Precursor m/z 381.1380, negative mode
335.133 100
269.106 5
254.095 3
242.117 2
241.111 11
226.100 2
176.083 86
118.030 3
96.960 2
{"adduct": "[M+HCOO]-", "neutral_mass": "336.1398", "candidate_formulas": "C16H18F2N4O2 (0.0 ppm), C13H22ClF5N2 (+1.9 ppm), C18H22ClFN2O (-2.0 ppm), C11H21F5N4S (-2.7 ppm), C13H25ClN4O2S (+3.3 ppm); 30 CHNOPSFCl formulas within 5 ppm", "formula": "C16H18F2N4O2", "fragments": "335.133 C16H17F2N4O2-; 176.083 C9H10N3O-", "smiles": "O(CC(F)F)c1ccc(C(=O)Nc2cc(C3CCCC3)[nH]n2)cn1", "instrument": "Orbitrap ID-X", "collision_energy": "merged NCE 20/60"}
